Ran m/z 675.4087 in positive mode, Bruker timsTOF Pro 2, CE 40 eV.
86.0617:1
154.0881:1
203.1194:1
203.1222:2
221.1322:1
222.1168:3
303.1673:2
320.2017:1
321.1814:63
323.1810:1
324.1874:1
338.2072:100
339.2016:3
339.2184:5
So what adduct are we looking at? [2M+H]+
Anyone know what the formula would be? C17H27N3O4
Compute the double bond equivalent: 6
Compound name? N1-[(1-cyclobutanecarbonyl-3-hydroxyazetidin-3-yl)methyl]cyclohexane-1,3-dicarboxamide
Candidate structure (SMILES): NC(=O)C1CCCC(C(=O)NCC2(O)CN(C(=O)C3CCC3)C2)C1
